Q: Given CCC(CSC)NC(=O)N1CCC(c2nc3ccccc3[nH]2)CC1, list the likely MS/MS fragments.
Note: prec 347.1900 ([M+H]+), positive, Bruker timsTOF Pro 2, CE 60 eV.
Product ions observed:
82.066	14	C5H8N+
94.066	5	C6H8N+
107.061	14	C6H7N2+
119.061	35	C7H7N2+
131.061	26	C8H7N2+
132.069	41	C8H8N2+
143.063	7	C6H11N2S+
145.077	15	C9H9N2+
156.069	37	C10H8N2+
157.076	87	C10H9N2+
158.084	84	C10H10N2+
169.077	55	C11H9N2+
170.084	39	C11H10N2+
171.092	26	C11H11N2+
173.107	5	C11H13N2+
183.092	19	C12H11N2+
185.108	100	C12H13N2+
200.119	4	C12H14N3+
202.135	4	C12H16N3+
228.114	18	C13H14N3O+
Ion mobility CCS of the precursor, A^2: 181.5
